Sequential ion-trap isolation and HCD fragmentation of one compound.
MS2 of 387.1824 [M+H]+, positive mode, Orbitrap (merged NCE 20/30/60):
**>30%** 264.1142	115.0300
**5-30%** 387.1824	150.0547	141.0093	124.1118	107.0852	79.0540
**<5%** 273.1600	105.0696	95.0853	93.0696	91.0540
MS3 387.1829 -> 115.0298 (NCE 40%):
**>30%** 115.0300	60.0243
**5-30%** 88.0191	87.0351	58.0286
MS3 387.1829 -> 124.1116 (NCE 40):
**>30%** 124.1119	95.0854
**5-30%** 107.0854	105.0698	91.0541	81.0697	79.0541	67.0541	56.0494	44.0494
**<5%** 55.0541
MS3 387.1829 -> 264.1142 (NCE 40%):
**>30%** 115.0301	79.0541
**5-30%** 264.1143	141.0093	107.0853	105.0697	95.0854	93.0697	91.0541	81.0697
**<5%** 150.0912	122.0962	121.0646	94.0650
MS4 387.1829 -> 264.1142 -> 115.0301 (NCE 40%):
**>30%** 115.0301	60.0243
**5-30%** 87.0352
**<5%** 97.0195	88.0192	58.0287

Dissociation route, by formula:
C20H24FN4O3+ -(C16H20N2O2)-> C4H4FN2O+
C20H24FN4O3+ -(C12H10FN3O3)-> C8H14N+
C20H24FN4O3+ -(C7H9NO)-> C13H15FN3O2+ -(C9H11NO)-> C4H4FN2O+
Question: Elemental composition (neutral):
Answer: C20H23FN4O3
Question: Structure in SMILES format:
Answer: COc1cccc(NC(=O)N2CC3CCCC3(COc3ncc(F)cn3)C2)c1
